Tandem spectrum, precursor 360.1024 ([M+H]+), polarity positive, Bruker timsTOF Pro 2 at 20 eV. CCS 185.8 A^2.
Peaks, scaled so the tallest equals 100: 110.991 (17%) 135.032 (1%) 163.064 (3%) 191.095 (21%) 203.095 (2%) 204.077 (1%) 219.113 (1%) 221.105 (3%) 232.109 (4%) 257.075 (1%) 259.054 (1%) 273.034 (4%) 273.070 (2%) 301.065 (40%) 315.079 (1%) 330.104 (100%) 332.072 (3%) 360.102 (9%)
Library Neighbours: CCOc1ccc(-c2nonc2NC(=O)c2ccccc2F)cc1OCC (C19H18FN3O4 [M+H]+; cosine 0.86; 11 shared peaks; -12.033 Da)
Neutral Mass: 359.0940
Formula: C17H17N3O4S
Precursor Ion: C17H18N3O4S+
Fragments: 232.109 C12H14N3O2+; 110.991 C5H3OS+
Groups: amide, benzene ring, thiophene
Smiles: CCOc1ccc(-c2nonc2NC(=O)c2cccs2)cc1OCC
